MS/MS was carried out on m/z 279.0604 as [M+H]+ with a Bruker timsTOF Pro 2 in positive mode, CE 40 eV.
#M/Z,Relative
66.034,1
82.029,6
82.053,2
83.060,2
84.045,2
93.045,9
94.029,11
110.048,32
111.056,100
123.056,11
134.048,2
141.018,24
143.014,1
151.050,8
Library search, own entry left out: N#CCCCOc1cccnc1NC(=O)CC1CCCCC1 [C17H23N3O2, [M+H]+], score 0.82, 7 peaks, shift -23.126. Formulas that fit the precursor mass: C7H17Cl2FN4S (-1.4 ppm), C13H11FN2O2S (+2.1 ppm), C11H16FO3PS (-3.8 ppm), C5H16ClFN6S2 (-6.9 ppm); 48 CHNOPSFCl formulas within 10 ppm. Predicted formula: C13H11FN2O2S. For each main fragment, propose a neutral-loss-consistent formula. 141.018 C7H6FS+; 111.056 C5H7N2O+; 110.048 C5H6N2O+; 94.029 C5H4NO+; 93.045 C5H5N2+. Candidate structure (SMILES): O=C(CSc1ccc(F)cc1)Nc1ncccc1O.
